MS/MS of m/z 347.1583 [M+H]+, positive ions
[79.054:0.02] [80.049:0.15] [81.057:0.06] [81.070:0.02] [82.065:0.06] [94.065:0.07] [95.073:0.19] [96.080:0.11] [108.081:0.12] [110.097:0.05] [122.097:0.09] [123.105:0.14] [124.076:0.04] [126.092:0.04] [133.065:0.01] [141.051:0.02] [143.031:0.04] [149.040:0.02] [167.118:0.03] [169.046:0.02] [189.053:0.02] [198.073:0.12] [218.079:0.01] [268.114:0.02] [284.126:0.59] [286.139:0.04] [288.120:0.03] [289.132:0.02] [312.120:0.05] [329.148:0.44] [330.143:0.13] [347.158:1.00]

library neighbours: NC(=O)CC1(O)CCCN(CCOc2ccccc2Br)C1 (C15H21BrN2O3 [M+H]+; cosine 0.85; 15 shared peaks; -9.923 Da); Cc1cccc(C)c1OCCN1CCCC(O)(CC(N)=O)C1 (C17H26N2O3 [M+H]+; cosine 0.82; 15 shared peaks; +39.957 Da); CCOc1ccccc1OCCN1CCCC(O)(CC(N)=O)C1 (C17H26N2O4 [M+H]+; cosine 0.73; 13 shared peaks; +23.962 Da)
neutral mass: 346.1504
candidate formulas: C16H21F3N2O3 (+1.7 ppm), C12H20F2N8S (+3.0 ppm), C10H24ClFN6O4 (-6.2 ppm); 65 CHNOPSFCl formulas within 10 ppm
formula: C16H21F3N2O3
precursor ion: C16H22F3N2O3+
fragments: 329.148 C16H20F3N2O2+, 284.126 C15H17F3NO+, 123.105 C8H13N+, 122.097 C8H12N+, 108.081 C7H10N+, 96.080 C6H10N+, 95.073 C6H9N+, 80.049 C5H6N+
smiles: NC(=O)CC1(O)CCCN(CCOc2ccccc2C(F)(F)F)C1
name: 2-(3-hydroxy-1-{2-[2-(trifluoromethyl)phenoxy]ethyl}piperidin-3-yl)acetamide
instrument: Bruker timsTOF Pro 2
collision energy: stepped 20/40/60 eV
ccs: 172.2
